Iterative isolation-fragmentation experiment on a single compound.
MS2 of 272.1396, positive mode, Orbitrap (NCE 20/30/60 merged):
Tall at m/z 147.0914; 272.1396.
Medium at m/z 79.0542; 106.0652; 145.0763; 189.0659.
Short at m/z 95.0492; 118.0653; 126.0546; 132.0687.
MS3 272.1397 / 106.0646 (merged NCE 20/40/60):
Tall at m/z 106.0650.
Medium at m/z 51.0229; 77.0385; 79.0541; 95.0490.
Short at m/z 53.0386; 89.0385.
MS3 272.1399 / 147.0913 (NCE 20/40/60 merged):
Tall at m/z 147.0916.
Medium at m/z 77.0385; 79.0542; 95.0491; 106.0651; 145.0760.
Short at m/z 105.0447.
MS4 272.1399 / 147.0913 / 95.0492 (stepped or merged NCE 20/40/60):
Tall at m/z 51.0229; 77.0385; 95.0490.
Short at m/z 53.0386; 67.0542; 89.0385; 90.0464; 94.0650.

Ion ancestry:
C15H18N3O2+, minus C8H10N2O2 gives C7H8N+
C15H18N3O2+, minus C6H7NO2 gives C9H11N2+
Adduct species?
[M+H]+
Elemental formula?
C15H17N3O2
2D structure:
c12cnc(C)nc1CCCC2NC(=O)Cc1ccco1
